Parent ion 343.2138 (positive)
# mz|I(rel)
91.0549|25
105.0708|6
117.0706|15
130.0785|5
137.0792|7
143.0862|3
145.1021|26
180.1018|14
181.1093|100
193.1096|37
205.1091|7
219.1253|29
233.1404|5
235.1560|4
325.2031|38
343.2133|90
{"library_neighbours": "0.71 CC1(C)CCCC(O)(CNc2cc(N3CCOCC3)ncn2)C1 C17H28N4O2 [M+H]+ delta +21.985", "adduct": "[M+H]+", "formula": "C19H26N4O2", "fragments": "325.2031 C19H25N4O+, 193.1096 C9H13N4O+, 181.1093 C8H13N4O+", "diagnostic_ions": "91.0549 = benzyl/tropylium", "smiles": "CC(CO)(CNc1cc(N2CCOCC2)ncn1)Cc1ccccc1", "instrument": "Bruker timsTOF Pro 2", "collision_energy": "40 eV", "ccs": "185.7"}
